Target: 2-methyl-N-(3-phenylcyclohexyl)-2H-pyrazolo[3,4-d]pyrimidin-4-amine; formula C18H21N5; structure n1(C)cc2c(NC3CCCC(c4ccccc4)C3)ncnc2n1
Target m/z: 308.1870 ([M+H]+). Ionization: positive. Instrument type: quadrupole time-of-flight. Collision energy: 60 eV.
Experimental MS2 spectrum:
TALL (over 30%): 91.0552 133.0516. MEDIUM (5 to 30%): 106.0408 115.0551 117.0705 123.0673 150.0781. SHORT (up to 5%): 78.0352.
Collision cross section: 171.7
